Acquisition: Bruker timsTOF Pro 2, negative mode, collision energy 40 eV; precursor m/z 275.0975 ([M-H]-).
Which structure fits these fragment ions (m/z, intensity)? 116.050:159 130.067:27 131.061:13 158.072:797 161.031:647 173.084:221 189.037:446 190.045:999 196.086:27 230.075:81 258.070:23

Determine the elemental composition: C13H16N4OS. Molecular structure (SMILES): CCC(Sc1nnc(-c2ccc(C)cc2)[nH]1)C(N)=O.
